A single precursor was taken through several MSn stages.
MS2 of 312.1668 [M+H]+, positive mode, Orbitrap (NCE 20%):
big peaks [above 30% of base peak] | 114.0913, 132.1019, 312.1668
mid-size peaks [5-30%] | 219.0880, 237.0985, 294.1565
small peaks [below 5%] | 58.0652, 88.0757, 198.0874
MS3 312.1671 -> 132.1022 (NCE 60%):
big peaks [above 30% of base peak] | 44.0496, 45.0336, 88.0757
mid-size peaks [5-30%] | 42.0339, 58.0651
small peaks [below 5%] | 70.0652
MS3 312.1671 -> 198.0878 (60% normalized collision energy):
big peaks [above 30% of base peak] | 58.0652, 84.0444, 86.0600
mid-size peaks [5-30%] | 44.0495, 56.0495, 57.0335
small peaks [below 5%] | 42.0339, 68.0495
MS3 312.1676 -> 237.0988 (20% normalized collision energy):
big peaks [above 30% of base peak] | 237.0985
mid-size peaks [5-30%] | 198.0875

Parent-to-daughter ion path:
C13H22N5O4+ -(C7H8N4O2)-> C6H14NO2+
C13H22N5O4+ -(C3H9NO)-> C10H13N4O3+
1. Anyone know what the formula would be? C13H21N5O4
2. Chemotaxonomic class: Imidazopyrimidines / Purines and purine derivatives
3. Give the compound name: Xanthinol
4. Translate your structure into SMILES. CN(CCO)CC(O)Cn1cnc2c1c(=O)n(C)c(=O)n2C
